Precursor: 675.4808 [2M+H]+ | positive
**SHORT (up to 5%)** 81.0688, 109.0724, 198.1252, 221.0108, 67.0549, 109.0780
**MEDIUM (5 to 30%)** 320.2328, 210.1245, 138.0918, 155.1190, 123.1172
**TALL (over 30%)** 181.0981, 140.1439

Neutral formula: C18H31N3O3. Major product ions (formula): 320.2328 C18H30N3O2+; 210.1245 C10H16N3O2+; 181.0981 C9H13N2O2+; 140.1439 C9H18N+; 138.0918 C8H12NO+. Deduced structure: Cc1noc(C)c1C(C)CNC(=O)NCC(C)(O)C1CCCCC1. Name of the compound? 1-(2-cyclohexyl-2-hydroxypropyl)-3-[2-(3,5-dimethyl-1,2-oxazol-4-yl)propyl]urea. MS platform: Bruker timsTOF Pro 2. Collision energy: 60 eV. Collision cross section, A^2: 262.0.
